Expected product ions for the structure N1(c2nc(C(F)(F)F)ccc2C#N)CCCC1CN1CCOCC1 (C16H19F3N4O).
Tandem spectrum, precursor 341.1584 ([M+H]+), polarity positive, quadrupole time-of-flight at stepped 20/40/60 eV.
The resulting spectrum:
(100.076 33) [C5H10NO+] (153.027 50) (168.038 20) (171.017 101) [C7H2F3N2+] (180.038 122) (198.028 26) [C8H3F3N3+] (200.044 292) [C8H5F3N3+] (206.053 29) (212.045 73) [C9H5F3N3+] (217.057 29) [C12H7F2N2+] (226.059 144) [C10H7F3N3+] (227.067 32) (237.063 23) [C12H8F3N2+] (254.090 999) [C12H11F3N3+] (341.159 530) [C16H20F3N4O+]
CCS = 170.0
